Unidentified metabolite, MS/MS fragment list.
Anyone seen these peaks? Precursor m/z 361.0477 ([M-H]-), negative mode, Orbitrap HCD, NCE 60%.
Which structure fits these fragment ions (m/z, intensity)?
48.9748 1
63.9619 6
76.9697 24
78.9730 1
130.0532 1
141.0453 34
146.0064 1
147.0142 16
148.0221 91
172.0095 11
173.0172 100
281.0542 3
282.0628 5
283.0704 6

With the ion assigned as [M-H]-, the free molecule has mass 361.0477 + 1.0073 = 362.0550.
Within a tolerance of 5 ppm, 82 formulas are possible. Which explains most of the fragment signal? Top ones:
C14H13F3N2O4S +0.5 ppm, 97%
C12H10N8O4S +1.1 ppm, 95%
C17H15FN2O2S2 -2.5 ppm, 100%
With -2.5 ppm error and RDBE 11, C17H15FN2O2S2 fits the fragments better than the alternatives.
Main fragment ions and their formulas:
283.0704 C16H12FN2S-, loss of CH2O2S
173.0172 C9H5N2S-, loss of C8H9FO2S
172.0095 C9H4N2S-, loss of C8H10FO2S
76.9697 CHO2S-, loss of C16H13FN2S
63.9619 O2S-, loss of C17H14FN2S
Substructure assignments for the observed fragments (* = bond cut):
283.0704 *Nc1ccc(-c2csc(Cc3ccc(F)cc3)n2)cc1
173.0172 *Nc1ccc(-c2csc(*)n2)cc1
172.0095 *Nc1ccc(-c2csc(*)n2)cc1
76.9697 *S(C)(=O)=O
Hence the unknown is CS(=O)(=O)Nc1ccc(-c2csc(Cc3ccc(F)cc3)n2)cc1, corresponding to C17H15FN2O2S2.
